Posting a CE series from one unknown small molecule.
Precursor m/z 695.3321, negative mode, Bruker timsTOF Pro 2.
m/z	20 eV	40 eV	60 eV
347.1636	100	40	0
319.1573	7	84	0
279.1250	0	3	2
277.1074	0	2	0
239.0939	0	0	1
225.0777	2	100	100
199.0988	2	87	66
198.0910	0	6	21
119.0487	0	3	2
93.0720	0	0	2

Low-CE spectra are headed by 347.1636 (C19H19N6O-); high-CE spectra are headed by 225.0777 (C12H9N4O-).
1. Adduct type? [2M-H]-
2. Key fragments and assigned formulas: 347.1636 C19H19N6O-, 319.1573 C19H19N4O-, 225.0777 C12H9N4O-, 199.0988 C11H11N4-
3. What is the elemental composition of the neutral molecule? C19H20N6O
4. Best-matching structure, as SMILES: C#CCCC1(CCC(=O)Nc2cccc(-c3nc(C4CC4)n[nH]3)c2)N=N1
